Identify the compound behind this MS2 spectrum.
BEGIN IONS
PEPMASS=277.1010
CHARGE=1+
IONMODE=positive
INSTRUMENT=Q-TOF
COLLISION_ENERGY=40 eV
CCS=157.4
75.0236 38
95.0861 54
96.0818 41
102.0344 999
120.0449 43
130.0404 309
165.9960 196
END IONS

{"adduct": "[M+H]+", "neutral_mass": "276.0932", "precursor_ion": "C14H17N2O2S+", "fragments": "165.9960 C7H4NO2S+, 102.0344 C7H4N+, 95.0861 C7H11+", "formula": "C14H16N2O2S", "rdbe": "8", "groups": "nitrile, sulfonamide, benzene ring", "smiles": "CC1=C(C)CN(S(=O)(=O)c2ccccc2C#N)CC1"}
